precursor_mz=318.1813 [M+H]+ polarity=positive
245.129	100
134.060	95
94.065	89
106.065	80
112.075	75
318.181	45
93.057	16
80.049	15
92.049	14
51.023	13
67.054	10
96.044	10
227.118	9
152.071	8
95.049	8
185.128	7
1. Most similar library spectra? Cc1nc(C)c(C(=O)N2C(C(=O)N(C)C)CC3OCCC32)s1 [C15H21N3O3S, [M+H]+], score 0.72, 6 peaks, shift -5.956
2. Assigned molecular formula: C17H23N3O3
3. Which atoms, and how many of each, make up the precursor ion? C17H24N3O3+
4. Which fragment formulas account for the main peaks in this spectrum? 245.129 C14H17N2O2+, 134.060 C8H8NO+, 94.065 C6H8N+
5. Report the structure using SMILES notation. CN(C)C(=O)C1CC2OCCC2N1C(=O)CCc1cccnc1
6. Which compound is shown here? (3aS,6aS)-N,N-dimethyl-4-[3-(pyridin-3-yl)propanoyl]-hexahydro-2H-furo[3,2-b]pyrrole-5-carboxamide
7. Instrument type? Orbitrap ID-X, MSn scans merged into one pseudo-MS2
8. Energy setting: stepped or merged NCE 20/30/40/60
